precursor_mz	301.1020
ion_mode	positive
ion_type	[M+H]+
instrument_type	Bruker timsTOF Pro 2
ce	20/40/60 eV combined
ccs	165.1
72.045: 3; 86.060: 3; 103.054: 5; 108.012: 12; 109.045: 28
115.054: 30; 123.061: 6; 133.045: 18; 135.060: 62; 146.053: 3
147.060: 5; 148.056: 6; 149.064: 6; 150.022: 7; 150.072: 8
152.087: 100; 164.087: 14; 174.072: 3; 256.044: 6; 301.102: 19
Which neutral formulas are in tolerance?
C13H17FN2O3S (+1.1 ppm), C10H22Cl2N4S (+1.7 ppm), C10H15F3N2O5 (+4.7 ppm); 48 CHNOPSFCl formulas within 10 ppm
Composition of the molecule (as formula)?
C13H17FN2O3S
Peak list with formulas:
152.087 C9H11FN+; 135.060 C4H11N2OS+; 133.045 C9H6F+; 115.054 C9H7+; 109.045 C7H6F+
What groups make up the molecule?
amide, sulfonamide, benzene ring, aryl fluoride
Inferred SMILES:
CN(C)S(=O)(=O)CC(=O)NC1CC1c1cccc(F)c1
